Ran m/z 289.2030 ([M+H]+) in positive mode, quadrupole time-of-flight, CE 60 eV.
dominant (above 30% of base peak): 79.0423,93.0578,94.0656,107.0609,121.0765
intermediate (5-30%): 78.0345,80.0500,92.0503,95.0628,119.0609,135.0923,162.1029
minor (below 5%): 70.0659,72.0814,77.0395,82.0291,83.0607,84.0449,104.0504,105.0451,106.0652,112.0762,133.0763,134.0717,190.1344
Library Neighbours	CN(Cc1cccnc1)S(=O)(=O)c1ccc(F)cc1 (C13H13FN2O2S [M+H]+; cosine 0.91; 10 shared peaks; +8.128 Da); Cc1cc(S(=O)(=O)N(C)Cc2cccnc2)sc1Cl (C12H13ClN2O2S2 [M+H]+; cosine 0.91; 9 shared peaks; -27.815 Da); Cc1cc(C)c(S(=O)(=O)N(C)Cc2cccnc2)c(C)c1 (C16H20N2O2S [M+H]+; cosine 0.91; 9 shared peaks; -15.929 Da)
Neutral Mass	288.1950
Formula	C16H24N4O
Precursor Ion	C16H25N4O+
Fragments	121.0765 C7H9N2+; 107.0609 C6H7N2+; 94.0656 C6H8N+; 93.0578 C6H7N+; 79.0423 C5H5N+
Smiles	CC(C)N1CCC(N2CCN(c3ccncc3)CC2)C1=O
